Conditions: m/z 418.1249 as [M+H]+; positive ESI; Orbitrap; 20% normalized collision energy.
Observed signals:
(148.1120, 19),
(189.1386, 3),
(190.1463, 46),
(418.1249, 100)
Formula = C20H23N3O3S2
Smiles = Cc1ccc(N2CCN(S(=O)(=O)c3cc(-c4cc(C)no4)cs3)CC2)c(C)c1
Name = 1-(2,4-DIMETHYLPHENYL)-4-{[4-(3-METHYL-1,2-OXAZOL-5-YL)THIOPHEN-2-YL]SULFONYL}PIPERAZINE
